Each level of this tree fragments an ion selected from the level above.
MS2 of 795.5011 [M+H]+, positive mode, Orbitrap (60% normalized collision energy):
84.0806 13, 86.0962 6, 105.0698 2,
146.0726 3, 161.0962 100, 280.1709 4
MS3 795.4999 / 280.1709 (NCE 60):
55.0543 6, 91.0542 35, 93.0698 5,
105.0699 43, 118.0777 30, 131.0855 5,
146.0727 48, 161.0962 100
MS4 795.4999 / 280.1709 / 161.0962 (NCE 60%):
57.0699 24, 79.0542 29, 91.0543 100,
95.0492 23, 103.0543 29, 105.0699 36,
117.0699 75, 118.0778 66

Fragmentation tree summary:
C43H67N6O8+, minus C24H45N5O7 gives C19H22NO+, minus C8H9N gives C11H13O+
Question: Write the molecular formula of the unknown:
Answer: C43H66N6O8
Question: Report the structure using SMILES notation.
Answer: CCN(CC)CCCCC(NC(=O)C(CC(C)C)NC(=O)C(C)NC(=O)C(Cc1ccccc1)NC(=O)c1ccc(C(C)(C)C)cc1)C(=O)NC(CO)C(=O)OC
